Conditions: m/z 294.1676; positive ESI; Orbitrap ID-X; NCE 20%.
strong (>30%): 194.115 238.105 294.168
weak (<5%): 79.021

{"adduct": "[M+Na]+", "formula": "C14H25NO4", "smiles": "C1CCC(NC(=O)OC(C)(C)C)C(C(=O)OCC)C1", "name": "trans-Ethyl 2-((tert-butoxycarbonyl)amino)cyclohexanecarboxylate"}
